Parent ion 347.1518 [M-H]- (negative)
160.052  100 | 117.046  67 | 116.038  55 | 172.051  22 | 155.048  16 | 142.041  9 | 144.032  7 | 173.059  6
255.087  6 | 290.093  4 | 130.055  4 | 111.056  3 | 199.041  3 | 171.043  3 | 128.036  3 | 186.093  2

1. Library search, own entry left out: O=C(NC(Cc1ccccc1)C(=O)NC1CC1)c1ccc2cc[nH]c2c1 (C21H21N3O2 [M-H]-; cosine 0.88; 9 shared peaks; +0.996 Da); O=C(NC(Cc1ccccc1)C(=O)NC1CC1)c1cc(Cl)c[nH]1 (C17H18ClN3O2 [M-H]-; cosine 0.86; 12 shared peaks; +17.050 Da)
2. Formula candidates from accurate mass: C20H20N4O2 (+1.3 ppm), C16H29Cl2F3 (-2.2 ppm), C18H25N2O3P (-3.5 ppm); 61 CHNOPSFCl formulas within 10 ppm
3. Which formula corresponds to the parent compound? C20H20N4O2
4. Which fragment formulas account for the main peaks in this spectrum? 172.051 C9H6N3O-; 160.052 C8H6N3O-; 155.048 C11H7O-; 117.046 C7H5N2-; 116.038 C7H4N2-
5. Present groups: amide, benzene ring, pyrazole
6. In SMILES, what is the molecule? O=C(NC(Cc1ccccc1)C(=O)NC1CC1)c1cccc2[nH]ncc12
7. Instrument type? Bruker timsTOF Pro 2
8. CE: 40 eV
9. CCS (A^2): 187.8
